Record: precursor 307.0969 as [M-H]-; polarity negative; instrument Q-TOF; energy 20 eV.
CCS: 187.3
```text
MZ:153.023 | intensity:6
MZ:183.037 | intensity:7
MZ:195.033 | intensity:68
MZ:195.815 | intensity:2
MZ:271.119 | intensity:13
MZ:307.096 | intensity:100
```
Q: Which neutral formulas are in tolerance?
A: C14H17ClN4O2 (+0.6 ppm), C9H14F2N6O4 (-0.9 ppm), C17H18F2OS (-1.5 ppm), C10H10F2N10 (-5.3 ppm), C7H19F3N6S2 (-7.4 ppm); 55 CHNOPSFCl formulas within 10 ppm
Q: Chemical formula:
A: C14H17ClN4O2
Q: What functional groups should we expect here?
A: amide, aniline nitrogen, benzene ring, aryl chloride
Q: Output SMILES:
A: CCCc1noc(CNc2cc(NC(C)=O)ccc2Cl)n1
